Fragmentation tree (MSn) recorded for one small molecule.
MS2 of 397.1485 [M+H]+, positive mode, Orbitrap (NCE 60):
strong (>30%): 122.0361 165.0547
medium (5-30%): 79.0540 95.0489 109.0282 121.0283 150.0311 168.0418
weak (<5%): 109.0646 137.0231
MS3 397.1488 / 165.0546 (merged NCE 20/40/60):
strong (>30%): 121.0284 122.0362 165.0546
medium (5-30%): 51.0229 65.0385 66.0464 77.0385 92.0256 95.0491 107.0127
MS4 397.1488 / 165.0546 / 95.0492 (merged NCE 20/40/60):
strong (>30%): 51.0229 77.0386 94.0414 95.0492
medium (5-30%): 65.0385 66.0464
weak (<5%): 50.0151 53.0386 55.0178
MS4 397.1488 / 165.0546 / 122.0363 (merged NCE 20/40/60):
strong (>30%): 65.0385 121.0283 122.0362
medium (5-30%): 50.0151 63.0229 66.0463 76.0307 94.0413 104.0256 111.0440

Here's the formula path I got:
C18H20F3N4O3+, minus C9H11F3N4 gives C9H9O3+, minus C3H2O2 gives C6H7O+
C18H20F3N4O3+, minus C9H11F3N4 gives C9H9O3+, minus C2H3O gives C7H6O2+
1. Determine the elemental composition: C18H19F3N4O3
2. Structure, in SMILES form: COc1cccc(C(=O)N2CCN(c3ccc(C(F)(F)F)nn3)CC2)c1OC
